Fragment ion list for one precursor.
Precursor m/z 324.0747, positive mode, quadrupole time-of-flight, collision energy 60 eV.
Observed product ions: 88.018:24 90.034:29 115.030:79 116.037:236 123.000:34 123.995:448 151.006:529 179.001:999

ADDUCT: [M+H]+
NEUTRAL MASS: 323.0673
FRAGMENTS: 179.001 C8H4ClN2O+, 151.006 C7H4ClN2+, 116.037 C7H4N2+, 115.030 C7H3N2+
FORMULA: C14H14ClN3O4
GROUPS: carboxylic acid; amide; alcohol; pyridine; piperidine; pyrazole; aryl chloride
SMILES: O=C(c1cnn2cccc(Cl)c12)N1CCC(O)(C(=O)O)CC1
NAME: 1-{4-chloropyrazolo[1,5-a]pyridine-3-carbonyl}-4-hydroxypiperidine-4-carboxylic acid
